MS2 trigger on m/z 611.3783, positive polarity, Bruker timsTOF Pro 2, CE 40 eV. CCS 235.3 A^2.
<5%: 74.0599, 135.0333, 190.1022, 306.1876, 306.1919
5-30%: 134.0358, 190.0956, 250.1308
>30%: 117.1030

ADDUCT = [2M+H]+
NEUTRAL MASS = 305.1852
FORMULA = C15H23N5O2
SMILES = CNC(=O)CCN(C)C(=O)Nc1cc(C#N)cn1C(C)(C)C
